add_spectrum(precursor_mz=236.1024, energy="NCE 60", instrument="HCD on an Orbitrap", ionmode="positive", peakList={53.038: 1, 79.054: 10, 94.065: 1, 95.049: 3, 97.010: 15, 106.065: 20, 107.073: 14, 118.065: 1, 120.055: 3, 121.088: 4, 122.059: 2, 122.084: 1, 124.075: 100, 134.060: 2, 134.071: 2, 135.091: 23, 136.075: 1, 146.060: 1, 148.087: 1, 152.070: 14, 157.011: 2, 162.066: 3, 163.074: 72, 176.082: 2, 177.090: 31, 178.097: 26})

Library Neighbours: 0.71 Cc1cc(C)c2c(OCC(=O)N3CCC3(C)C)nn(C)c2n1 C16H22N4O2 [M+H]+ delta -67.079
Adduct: [M+H]+
Neutral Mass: 235.0957
Formula: C11H13N3O3
Fragments: 178.097 C9H12N3O+, 177.090 C9H11N3O+, 163.074 C8H9N3O+
Name: 2-({1,4,6-trimethyl-1H-pyrazolo[3,4-b]pyridin-3-yl}oxy)acetic acid
Smiles: C(=O)(O)COc1nn(C)c2nc(C)cc(C)c12
